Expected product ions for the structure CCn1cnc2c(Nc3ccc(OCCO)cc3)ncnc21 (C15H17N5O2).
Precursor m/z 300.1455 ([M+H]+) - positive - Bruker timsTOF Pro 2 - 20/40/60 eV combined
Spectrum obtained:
| m/z | rel. int. |
|---|---|
| 300.1474 | 100 |
| 256.1198 | 9 |
| 255.1109 | 6 |
| 254.1043 | 11 |
| 228.0895 | 23 |
| 227.0957 | 10 |
| 198.0781 | 6 |
CCS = 176.8
